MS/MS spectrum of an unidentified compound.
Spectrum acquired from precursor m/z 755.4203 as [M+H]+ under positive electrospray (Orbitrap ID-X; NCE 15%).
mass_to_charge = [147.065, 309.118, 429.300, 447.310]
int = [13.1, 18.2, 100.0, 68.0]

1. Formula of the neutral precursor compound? C39H62O14
2. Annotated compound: 25(R)-3
3. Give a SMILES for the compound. C12CC3OC4(CCC(C)CO4)C(C)C3(O)C1(C)CCC1C2CC(=O)C2CC(OC3OC(CO)C(O)C(O)C3OC3OC(C)C(O)C(O)C3O)CCC21C
